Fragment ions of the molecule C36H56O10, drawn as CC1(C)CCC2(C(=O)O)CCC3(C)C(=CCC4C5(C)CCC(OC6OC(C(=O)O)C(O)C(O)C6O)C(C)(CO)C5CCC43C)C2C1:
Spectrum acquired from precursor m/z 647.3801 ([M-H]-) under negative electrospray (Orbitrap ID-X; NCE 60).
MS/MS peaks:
Abundant, 30-100% at m/z 85.029 75.008 113.024 71.013.
Less abundant, 5-30% at m/z 59.013 57.034 87.008 99.008 471.347 72.993.
